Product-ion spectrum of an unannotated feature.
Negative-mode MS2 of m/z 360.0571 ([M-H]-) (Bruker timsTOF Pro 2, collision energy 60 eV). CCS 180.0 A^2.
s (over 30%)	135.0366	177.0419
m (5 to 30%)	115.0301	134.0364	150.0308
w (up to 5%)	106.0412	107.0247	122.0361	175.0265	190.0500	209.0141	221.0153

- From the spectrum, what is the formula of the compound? C15H12FN5O3S
- What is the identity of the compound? N-(4-fluorophenyl)-2-[(7-hydroxy-6-methyl-4-oxo-3,4-dihydropteridin-2-yl)sulfanyl]acetamide
- Please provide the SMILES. Cc1nc2c(=O)[nH]c(SCC(=O)Nc3ccc(F)cc3)nc2nc1O
